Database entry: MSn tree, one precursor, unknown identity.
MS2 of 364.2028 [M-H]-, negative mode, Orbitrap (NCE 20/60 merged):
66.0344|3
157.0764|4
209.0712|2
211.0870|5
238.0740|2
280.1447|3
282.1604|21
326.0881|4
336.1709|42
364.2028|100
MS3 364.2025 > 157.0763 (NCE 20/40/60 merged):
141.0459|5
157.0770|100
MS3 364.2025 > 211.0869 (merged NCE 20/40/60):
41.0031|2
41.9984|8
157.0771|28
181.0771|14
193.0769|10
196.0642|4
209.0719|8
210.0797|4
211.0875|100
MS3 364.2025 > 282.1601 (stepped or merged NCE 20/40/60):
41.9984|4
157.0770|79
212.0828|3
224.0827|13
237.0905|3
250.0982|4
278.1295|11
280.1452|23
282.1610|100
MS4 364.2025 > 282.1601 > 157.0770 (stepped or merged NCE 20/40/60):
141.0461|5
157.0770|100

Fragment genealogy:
C22H26N3O2- -(C12H17NO2)-> C10H9N2-
C22H26N3O2- -(C9H15NO)-> C13H11N2O-
C22H26N3O2- -(C5H6O)-> C17H20N3O- -(C7H11NO)-> C10H9N2-
1. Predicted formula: C22H27N3O2
2. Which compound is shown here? N-[5-(AZEPANE-1-CARBONYL)-2-METHYLQUINOLIN-7-YL]CYCLOBUTANECARBOXAMIDE
3. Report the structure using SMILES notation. Cc1ccc2c(C(=O)N3CCCCCC3)cc(NC(=O)C3CCC3)cc2n1
